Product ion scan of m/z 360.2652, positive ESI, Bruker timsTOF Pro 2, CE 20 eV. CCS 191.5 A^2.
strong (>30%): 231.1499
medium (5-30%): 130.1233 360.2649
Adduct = [M+H]+
Candidate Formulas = C14H33N9S (-0.1 ppm), C21H33N3O2 (+1.8 ppm), C14H30FN9O (+6.1 ppm), C19H32F3N3 (+8.6 ppm); 15 CHNOPSFCl formulas within 10 ppm
Formula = C21H33N3O2
Groups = tertiary amine, urea, benzene ring, pyrrolidine
Smiles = CCOCC1CCN(C(=O)NCC2CCN(CCc3ccccc3)C2)C1
